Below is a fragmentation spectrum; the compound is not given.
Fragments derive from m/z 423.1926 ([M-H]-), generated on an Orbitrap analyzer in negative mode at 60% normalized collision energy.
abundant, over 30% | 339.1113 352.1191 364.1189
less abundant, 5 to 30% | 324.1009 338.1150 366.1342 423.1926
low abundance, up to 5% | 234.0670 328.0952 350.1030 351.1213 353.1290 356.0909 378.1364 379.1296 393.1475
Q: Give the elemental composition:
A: C25H24N6O
Q: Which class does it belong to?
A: Benzimidazoles / Phenylbenzimidazoles
Q: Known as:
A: Pibenzimol
Q: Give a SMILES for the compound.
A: CN1CCN(c2ccc3nc(-c4ccc5nc(-c6ccc(O)cc6)[nH]c5c4)[nH]c3c2)CC1
